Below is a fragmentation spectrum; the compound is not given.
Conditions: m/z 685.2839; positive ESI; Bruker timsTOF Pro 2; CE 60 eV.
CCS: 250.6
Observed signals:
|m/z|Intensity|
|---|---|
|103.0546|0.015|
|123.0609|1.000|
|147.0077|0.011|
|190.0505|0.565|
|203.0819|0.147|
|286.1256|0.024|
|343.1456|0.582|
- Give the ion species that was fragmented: [2M+H]+
- Neutral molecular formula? C19H19FN2O3
- Tentative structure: O1CCNC(=O)c2cc(C(=O)N(C)Cc3cc(C)ccc3F)ccc21
